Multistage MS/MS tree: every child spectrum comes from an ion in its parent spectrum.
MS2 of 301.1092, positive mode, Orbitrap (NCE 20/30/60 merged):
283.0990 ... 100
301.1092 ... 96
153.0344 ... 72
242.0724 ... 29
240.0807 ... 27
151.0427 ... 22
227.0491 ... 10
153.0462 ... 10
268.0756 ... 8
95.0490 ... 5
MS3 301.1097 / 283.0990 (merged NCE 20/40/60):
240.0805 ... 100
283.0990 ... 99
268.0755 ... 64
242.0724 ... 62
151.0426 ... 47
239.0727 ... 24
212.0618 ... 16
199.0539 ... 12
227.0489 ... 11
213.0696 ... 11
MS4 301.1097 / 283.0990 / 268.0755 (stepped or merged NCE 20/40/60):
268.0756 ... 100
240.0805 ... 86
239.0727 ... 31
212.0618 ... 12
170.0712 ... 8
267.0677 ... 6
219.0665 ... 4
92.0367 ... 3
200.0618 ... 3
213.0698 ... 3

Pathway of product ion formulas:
C15H14FN4O2+, minus H2O gives C15H12FN4O+, minus CH3 gives C14H9FN4O+
Adduct	[M+H]+
Formula	C15H13FN4O2
Smiles	c1(C(=O)Nc2cccn3c(C)nnc23)ccc(OC)c(F)c1
Name	3-FLUORO-4-METHOXY-N-{3-METHYL-[1,2,4]TRIAZOLO[4,3-A]PYRIDIN-8-YL}BENZAMIDE
